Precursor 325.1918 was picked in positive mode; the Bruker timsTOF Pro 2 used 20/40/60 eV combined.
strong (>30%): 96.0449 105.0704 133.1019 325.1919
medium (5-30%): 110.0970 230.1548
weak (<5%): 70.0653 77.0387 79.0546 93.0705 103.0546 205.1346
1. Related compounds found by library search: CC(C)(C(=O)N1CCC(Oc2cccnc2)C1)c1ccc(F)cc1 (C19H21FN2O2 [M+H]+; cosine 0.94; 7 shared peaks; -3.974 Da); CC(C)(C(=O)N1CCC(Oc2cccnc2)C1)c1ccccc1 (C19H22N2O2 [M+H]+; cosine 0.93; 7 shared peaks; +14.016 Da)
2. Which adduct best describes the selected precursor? [M+H]+
3. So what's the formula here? C20H24N2O2
4. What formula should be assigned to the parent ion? C20H25N2O2+
5. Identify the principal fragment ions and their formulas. 230.1548 C15H20NO+, 133.1019 C10H13+, 96.0449 C5H6NO+
6. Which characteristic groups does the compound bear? amide, benzene ring, pyridine, pyrrolidine
7. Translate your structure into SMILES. Cc1ccccc1C(C)(C)C(=O)N1CCC(Oc2cccnc2)C1
